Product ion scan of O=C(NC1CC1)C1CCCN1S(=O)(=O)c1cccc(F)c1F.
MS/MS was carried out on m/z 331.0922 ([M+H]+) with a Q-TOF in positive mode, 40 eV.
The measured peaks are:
strong (>30%): 113.0205 176.9823
medium (5-30%): 129.0153 141.0268 178.9783 246.0397
weak (<5%): 120.9925 132.9926 248.0385
